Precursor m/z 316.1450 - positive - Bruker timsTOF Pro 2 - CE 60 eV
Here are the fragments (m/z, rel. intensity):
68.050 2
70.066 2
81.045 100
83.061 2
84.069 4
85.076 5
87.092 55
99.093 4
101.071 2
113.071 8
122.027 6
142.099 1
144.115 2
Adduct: [M+H]+
Formula: C12H21N5O3S
Groups: amide; tertiary amine; sulfonamide; piperazine; pyrazole
Smiles: CCS(=O)(=O)NCC(=O)N1CCN(Cc2cn[nH]c2)CC1
